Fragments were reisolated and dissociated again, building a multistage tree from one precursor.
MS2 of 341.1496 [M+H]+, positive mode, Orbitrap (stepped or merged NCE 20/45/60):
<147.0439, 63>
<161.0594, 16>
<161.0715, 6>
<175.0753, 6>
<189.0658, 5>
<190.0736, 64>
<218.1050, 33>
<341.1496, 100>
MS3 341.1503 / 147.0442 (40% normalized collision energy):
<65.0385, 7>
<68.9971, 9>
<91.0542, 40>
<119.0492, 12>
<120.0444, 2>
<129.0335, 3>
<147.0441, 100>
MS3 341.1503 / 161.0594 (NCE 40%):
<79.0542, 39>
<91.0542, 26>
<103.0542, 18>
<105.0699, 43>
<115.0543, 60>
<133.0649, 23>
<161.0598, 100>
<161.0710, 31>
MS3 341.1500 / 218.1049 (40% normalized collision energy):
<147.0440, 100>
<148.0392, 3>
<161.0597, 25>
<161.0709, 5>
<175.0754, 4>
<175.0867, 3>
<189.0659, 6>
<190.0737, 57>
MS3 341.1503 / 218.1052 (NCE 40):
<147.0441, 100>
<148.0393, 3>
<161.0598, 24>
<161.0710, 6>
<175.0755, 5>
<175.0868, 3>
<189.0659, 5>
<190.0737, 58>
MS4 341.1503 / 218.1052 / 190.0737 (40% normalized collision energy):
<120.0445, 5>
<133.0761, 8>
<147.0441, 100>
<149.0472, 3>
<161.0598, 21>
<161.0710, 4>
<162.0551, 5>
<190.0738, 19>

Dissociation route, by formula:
C19H21N2O4+, minus C7H7O2 gives C12H14N2O2+, minus C2H4 gives C10H10N2O2+
formula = C19H20N2O4
smiles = CCOc1ccc(-c2n[nH]c(C)c2Oc2cccc(OC)c2)c(O)c1
